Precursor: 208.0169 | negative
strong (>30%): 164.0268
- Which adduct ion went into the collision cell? [M-H]-
- Elemental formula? C10H8ClNO2
- Can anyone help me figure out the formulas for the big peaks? 164.0268 C9H7ClN-
- Enter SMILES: Cc1ccc2[nH]c(C(=O)O)c(Cl)c2c1
- Instrument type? Orbitrap ID-X
- CE: NCE 20
